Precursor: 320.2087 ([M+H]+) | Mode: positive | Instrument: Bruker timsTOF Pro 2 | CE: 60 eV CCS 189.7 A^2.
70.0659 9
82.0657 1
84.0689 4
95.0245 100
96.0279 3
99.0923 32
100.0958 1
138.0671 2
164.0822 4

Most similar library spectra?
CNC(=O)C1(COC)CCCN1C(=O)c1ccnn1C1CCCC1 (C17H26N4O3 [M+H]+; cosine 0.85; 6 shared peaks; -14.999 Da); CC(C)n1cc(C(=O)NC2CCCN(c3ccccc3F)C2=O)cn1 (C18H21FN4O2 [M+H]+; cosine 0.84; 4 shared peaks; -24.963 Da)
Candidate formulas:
C13H26FN5O3 (-1.7 ppm), C16H25N5O2 (+1.9 ppm), C11H26ClN9 (+4.6 ppm), C15H29NO6 (+6.1 ppm); 11 CHNOPSFCl formulas within 10 ppm
So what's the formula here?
C16H25N5O2
Present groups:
amide, tertiary amine, piperazine, pyrazole
Identified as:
N-cyclohexyl-2-[4-(1H-pyrazole-4-carbonyl)piperazin-1-yl]acetamide
Give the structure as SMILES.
O=C(CN1CCN(C(=O)c2cn[nH]c2)CC1)NC1CCCCC1
